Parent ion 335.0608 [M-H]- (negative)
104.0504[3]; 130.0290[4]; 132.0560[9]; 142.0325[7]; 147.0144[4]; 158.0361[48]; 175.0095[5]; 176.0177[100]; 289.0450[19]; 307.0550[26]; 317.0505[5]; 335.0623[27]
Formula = C17H12N4O2S
Smiles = O=C(Nc1ccc2[nH]ncc2c1)c1ccc(-c2cccs2)[nH]c1=O
Instrument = Bruker timsTOF Pro 2
Collision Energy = 40 eV
Ccs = 181.5
